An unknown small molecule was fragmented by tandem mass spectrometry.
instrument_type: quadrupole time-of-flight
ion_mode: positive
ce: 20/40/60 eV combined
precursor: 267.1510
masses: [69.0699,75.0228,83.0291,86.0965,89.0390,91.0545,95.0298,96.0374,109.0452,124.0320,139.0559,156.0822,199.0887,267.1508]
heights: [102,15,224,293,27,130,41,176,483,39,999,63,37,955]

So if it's [M+H]+, the molecule itself is 267.1510 - 1.0073 = 266.1437 Da.
10 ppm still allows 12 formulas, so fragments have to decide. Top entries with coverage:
C7H19FN8S -0.1 ppm, 72%
C14H19FN2O2 +2.5 ppm, 100%
C7H16F2N8O +8.3 ppm, 74%
Consensus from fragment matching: C14H19FN2O2 (+2.5 ppm error, RDBE 6).
Top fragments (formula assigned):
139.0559 C8H8FO+, loss of C6H12N2O
109.0452 C7H6F+, loss of C7H14N2O2; fluorobenzyl
96.0374 C6H5F+, loss of C8H15N2O2
86.0965 C5H12N+, loss of C9H8FNO2
83.0291 C5H4F+, loss of C9H16N2O2
Possible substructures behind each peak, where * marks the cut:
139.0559 *Cc1cc(F)cc(OC)c1
109.0452 *Cc1cc(*)cc(F)c1
96.0374 *c1cc(*)cc(F)c1
86.0965 *NCCC1CC1
We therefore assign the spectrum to COc1cc(F)cc(CNC(=O)NCCC2CC2)c1, a compound of formula C14H19FN2O2.
Isomers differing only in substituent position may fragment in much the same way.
